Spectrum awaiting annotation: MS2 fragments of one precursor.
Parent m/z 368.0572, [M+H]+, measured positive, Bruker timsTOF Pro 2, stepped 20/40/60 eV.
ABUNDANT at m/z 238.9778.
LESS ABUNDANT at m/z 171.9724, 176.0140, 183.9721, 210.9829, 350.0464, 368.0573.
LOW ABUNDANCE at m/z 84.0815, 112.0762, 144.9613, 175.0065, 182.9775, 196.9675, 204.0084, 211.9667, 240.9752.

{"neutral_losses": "H2O (water) to 350.0464", "formula": "C16H15Cl2N3O3", "name": "1-[1-(2,4-dichlorophenyl)-1H-pyrazole-4-carbonyl]piperidine-3-carboxylic acid", "smiles": "O=C(O)C1CCCN(C(=O)c2cnn(-c3ccc(Cl)cc3Cl)c2)C1"}
